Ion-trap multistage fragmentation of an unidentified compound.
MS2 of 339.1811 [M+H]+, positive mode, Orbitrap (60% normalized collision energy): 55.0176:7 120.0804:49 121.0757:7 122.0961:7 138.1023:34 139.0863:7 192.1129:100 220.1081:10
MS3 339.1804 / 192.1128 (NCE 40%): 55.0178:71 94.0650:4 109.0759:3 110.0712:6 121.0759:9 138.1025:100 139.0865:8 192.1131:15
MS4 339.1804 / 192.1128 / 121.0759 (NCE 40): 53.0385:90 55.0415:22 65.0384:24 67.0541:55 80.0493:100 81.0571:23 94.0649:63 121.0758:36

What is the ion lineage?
C19H23N4O2+, minus C9H9NO gives C10H14N3O+, minus C3H5NO gives C7H9N2+
1. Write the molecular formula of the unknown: C19H22N4O2
2. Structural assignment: Cc1ccc(N2CC(C(=O)Nc3c4c(nn3C)CCC4)CC2=O)cc1
